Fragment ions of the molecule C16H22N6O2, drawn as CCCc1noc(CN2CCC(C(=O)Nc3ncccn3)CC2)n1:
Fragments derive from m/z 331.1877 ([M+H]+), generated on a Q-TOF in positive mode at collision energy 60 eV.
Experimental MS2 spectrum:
- major (>30%): 96.081 124.077
- moderate (5-30%): 79.030 81.058 94.066 108.056 148.051 176.082
- minor (<5%): 67.054 68.050 79.054 80.050 84.081 95.075 112.076 122.035
CCS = 182.9
